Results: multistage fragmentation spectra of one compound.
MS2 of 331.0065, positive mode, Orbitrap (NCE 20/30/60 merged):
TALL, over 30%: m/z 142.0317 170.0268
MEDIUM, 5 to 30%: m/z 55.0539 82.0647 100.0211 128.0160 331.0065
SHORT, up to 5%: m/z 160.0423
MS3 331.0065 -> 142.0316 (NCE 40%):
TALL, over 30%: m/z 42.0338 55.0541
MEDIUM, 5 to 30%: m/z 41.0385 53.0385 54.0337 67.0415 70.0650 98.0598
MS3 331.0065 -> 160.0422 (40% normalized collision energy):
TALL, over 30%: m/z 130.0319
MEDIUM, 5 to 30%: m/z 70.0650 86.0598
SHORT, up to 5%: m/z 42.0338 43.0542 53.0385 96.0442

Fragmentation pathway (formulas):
C13H13Cl2N2O2S+ -(C7H5Cl2NO)-> C6H8NOS+
Adduct: [M+H]+
Formula: C13H12Cl2N2O2S
Smiles: N(C(=O)CSc1nc(C)c(C)o1)c1ccc(Cl)cc1Cl
